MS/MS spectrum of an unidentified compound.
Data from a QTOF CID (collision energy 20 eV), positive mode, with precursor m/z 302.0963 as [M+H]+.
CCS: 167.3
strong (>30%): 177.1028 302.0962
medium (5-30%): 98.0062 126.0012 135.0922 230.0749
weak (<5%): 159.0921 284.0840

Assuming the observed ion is [M+H]+, M is 302.0963 - 1.0073 = 301.0890 Da.
45 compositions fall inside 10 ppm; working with C15H15N3O2S (+1.7 ppm; RDBE 10).
Sub-formulas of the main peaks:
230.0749 C12H12N3S+, loss of C3H4O2
177.1028 C10H13N2O+, loss of C5H3NOS
159.0921 C10H11N2+, loss of C5H5NO2S
135.0922 C8H11N2+, loss of C7H5NO2S
126.0012 C5H4NOS+, loss of C10H12N2O
98.0062 C4H4NS+, loss of C11H12N2O2
Here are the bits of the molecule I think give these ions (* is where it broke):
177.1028 *N1CCC(=O)N(C)c2ccccc21
126.0012 *C(=O)Cc1cscn1
98.0062 *Cc1cscn1
What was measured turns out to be CN1C(=O)CCN(C(=O)Cc2cscn2)c2ccccc21, i.e. C15H15N3O2S.
